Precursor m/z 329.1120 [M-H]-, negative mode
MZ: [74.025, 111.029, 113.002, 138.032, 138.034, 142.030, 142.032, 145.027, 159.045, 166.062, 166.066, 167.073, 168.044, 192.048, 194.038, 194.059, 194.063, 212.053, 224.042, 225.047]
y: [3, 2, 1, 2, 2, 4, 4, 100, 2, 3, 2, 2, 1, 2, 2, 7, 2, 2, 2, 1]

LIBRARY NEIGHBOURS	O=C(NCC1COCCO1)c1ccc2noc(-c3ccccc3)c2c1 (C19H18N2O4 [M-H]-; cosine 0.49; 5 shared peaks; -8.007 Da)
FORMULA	C15H17F3N2O3
FRAGMENTS	145.027 C7H4F3-
SMILES	CC1(NCC(=O)O)CCN(C(=O)c2cccc(C(F)(F)F)c2)C1
INSTRUMENT	Bruker timsTOF Pro 2
COLLISION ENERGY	60 eV
CCS	174.4
